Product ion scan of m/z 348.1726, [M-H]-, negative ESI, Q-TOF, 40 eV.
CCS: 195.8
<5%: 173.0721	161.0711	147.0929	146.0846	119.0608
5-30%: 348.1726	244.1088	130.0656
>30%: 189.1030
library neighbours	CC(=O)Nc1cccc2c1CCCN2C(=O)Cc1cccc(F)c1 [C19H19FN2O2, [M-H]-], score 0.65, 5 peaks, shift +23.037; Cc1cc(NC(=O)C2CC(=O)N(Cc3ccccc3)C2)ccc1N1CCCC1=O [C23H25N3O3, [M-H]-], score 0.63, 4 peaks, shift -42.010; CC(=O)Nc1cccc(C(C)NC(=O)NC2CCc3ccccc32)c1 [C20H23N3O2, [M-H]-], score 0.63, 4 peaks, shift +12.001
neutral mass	349.1790
formula	C21H23N3O2
groups	amide; secondary amine; benzene ring
smiles	CC(=O)N1CCCc2cc(NC(=O)C3Cc4ccccc4CN3)ccc21
